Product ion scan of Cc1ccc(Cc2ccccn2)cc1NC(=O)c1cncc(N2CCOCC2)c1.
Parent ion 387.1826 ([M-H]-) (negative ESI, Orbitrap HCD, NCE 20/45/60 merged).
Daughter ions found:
41.9983 3 CNO-
94.0298 69
119.0614 3 C7H7N2-
163.0876 12 C9H11N2O-
223.0877 24 C14H11N2O-
369.1716 3 C23H21N4O-
387.1827 100 C23H23N4O2-
